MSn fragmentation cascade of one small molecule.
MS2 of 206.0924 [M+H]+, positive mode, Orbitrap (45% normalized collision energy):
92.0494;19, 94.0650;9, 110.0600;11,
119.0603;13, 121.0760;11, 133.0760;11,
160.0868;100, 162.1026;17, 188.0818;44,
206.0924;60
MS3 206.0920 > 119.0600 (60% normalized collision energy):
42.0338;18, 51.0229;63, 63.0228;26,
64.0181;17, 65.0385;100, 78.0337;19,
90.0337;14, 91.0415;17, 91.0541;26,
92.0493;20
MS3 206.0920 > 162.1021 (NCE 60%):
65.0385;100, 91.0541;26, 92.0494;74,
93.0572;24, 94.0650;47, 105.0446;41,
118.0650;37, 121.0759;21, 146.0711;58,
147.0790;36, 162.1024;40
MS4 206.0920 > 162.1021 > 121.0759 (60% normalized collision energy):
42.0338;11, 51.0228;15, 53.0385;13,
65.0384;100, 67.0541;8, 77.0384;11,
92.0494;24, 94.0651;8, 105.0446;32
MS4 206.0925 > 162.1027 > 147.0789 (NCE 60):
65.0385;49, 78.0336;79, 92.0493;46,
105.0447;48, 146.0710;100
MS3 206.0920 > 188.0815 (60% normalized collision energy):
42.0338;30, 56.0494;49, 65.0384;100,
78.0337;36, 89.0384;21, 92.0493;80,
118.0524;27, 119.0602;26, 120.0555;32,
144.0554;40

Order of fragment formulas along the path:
C10H12N3O2+ -(CO2)-> C9H12N3+ -(C2H3N)-> C7H9N2+
C10H12N3O2+ -(CO2)-> C9H12N3+ -(CH3)-> C8H9N3+
C10H12N3O2+ -(H2O)-> C10H10N3O+
formula: C10H11N3O2
name: 1,3,6-trimethyl-1H-pyrazolo[3,4-b]pyridine-5-carboxylic acid
smiles: Cc1nc2c(cc1C(=O)O)c(C)nn2C
